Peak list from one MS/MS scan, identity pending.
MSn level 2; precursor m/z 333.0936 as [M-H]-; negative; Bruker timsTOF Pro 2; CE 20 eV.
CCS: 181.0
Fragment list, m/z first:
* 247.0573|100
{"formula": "C18H16F2O4", "smiles": "CC(C)(Oc1cc2c(cc1-c1ccc(F)c(F)c1)CCO2)C(=O)O", "name": "2-{[5-(3,4-difluorophenyl)-2,3-dihydro-1-benzofuran-6-yl]oxy}-2-methylpropanoic acid"}
